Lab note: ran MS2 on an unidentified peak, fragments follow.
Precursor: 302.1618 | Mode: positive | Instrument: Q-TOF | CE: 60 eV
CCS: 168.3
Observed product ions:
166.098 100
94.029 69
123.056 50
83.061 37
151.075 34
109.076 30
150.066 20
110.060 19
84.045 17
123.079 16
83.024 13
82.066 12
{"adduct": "[M+H]+", "formula": "C15H19N5O2", "rdbe": "9", "smiles": "COc1cc(C)nc(N2CCN(C(=O)c3ccc[nH]3)CC2)n1"}
